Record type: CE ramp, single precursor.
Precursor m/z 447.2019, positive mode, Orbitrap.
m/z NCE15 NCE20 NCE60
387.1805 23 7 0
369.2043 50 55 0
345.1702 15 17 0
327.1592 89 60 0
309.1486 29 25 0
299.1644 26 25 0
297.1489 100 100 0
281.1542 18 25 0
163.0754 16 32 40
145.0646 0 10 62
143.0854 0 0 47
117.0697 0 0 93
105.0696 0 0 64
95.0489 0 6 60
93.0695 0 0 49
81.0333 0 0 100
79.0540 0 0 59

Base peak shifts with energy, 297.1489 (C19H21O3+) first, then 81.0333 (C5H5O+) at the top of the ramp.
adduct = [M+H]+
fragments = 387.1805 C22H27O6+, 345.1702 C20H25O5+, 327.1592 C20H23O4+, 309.1486 C20H21O3+, 299.1644 C19H23O3+, 297.1489 C19H21O3+, 281.1542 C19H21O2+, 163.0754 C10H11O2+
formula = C24H30O8
smiles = CC(=O)OCC12C(=O)CC(C)C3(CC(c4ccoc4)OC3OC(C)=O)C1CCCC21CO1
name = Gnaphalidin
reported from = Teucrium gnaphalodes
